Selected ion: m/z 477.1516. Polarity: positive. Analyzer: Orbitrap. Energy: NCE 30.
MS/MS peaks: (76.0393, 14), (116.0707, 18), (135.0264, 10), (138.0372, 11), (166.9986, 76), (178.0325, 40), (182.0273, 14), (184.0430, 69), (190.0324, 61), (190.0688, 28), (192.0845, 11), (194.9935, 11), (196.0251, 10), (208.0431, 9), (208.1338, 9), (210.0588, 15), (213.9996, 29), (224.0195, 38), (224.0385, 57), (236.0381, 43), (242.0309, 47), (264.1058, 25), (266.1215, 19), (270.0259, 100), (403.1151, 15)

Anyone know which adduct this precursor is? [M+H]+. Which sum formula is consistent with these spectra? C23H28N2O5S2. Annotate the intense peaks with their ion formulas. 270.0259 C11H12NO3S2+; 224.0385 C10H10NO3S+; 190.0324 C10H8NOS+; 184.0430 C8H10NO2S+; 166.9986 C8H7S2+. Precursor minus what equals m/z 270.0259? C12H17NO2. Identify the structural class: Amino acids, peptides, and analogues. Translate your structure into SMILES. C(C(=O)O)N1CC(c2cccs2)SCC(NC(CCc2ccccc2)C(=O)OCC)C1=O. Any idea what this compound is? Temocapril.
